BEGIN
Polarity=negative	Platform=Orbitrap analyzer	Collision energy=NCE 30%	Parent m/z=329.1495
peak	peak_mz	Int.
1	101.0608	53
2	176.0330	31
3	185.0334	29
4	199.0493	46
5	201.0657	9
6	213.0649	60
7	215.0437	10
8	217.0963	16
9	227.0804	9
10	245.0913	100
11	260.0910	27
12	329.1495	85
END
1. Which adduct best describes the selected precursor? [M-H]-
2. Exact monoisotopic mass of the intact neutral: 330.1555
3. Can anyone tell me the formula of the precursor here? C16H20F3N2O2-
4. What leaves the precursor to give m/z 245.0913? C5H8O
5. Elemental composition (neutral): C16H21F3N2O2
6. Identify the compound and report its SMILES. CC(C)CC(=O)Nc1cc(C(F)(F)F)ccc1N1CCOCC1
